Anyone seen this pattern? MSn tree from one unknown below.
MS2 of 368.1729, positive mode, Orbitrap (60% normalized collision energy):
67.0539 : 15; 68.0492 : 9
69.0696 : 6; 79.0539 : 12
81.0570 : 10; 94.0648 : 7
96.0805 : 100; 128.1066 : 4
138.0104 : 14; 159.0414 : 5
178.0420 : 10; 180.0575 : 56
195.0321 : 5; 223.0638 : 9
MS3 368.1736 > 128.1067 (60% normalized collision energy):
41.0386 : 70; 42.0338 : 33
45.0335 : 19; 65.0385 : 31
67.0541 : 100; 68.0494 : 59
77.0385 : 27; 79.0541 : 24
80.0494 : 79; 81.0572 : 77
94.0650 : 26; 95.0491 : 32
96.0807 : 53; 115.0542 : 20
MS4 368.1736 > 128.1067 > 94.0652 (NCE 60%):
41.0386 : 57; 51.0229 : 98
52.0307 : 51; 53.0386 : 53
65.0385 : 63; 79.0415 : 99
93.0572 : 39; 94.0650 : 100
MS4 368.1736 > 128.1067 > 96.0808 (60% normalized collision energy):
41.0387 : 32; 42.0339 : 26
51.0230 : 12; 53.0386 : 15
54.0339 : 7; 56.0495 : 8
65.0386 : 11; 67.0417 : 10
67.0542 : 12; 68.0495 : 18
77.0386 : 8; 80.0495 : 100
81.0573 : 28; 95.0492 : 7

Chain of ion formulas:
C18H27ClN3O3+ -(C11H13ClN2O2)-> C7H14NO+ -(CH6O)-> C6H8N+
C18H27ClN3O3+ -(C11H13ClN2O2)-> C7H14NO+ -(CH4O)-> C6H10N+
Adduct	[M+H]+
Formula	C18H26ClN3O3
Smiles	C1(O)(COC)CCN(C(=O)NC2CCN(c3cccc(Cl)c3)C2)CC1
